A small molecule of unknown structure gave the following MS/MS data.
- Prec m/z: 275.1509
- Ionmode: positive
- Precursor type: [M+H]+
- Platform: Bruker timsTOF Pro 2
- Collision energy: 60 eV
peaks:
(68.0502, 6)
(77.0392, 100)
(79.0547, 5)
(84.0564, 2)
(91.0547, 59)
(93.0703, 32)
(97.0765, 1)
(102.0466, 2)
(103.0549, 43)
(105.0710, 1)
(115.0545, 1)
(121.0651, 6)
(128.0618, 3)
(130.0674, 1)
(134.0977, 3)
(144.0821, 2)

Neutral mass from [M+H]+: 275.1509 - 1.0073 = 274.1436 Da.
Only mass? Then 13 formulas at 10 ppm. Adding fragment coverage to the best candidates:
C11H19FN4O3 -1.8 ppm, 83%
C14H18N4O2 +2.4 ppm, 100%
C12H23N2O3P -3.7 ppm, 82%
Result: C14H18N4O2 explains the most MS/MS signal at +2.4 ppm, RDBE 8.
Assigned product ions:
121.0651 C8H9O+, loss of C6H10N4O
103.0549 C8H7+, loss of C6H12N4O2
93.0703 C7H9+, loss of C7H10N4O2
91.0547 C7H7+, loss of C7H12N4O2; benzyl/tropylium
79.0547 C6H7+, loss of C8H12N4O2
77.0392 C6H5+, loss of C8H14N4O2; phenyl
Give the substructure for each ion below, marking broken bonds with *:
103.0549 *C(*)c1ccccc1C
93.0703 *c1ccccc1C
91.0547 *c1ccccc1C
79.0547 *c1ccccc1*
Hit: 2-{methyl[(1-methyl-1H-1,2,3-triazol-4-yl)methyl]amino}-2-(2-methylphenyl)acetic acid, C14H18N4O2, Cc1ccccc1C(C(=O)O)N(C)Cc1cn(C)nn1
Remember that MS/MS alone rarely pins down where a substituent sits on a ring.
